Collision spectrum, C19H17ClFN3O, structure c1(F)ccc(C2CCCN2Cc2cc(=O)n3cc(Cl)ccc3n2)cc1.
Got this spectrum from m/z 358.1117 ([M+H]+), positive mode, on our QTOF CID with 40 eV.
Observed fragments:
+ [≤ 5 %] | 202.1031; 147.0612 [C10H8F+]; 139.0060; 134.0534 [C9H7F+]; 129.0701 [C10H9+]
++ [5–30 %] | 230.0982; 222.0434 [C10H9ClN3O+]; 194.0484 [C9H9ClN3+]; 165.0219 [C8H6ClN2+]; 109.0452 [C7H6F+]
+++ [> 30 %] | 193.0172 [C9H6ClN2O+]; 149.0769 [C10H10F+]
CCS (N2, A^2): 181.3
